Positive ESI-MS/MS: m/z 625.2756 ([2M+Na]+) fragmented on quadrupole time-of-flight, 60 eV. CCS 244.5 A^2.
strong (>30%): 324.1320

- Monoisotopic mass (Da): 301.1426
- Proposed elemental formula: C16H19N3O3
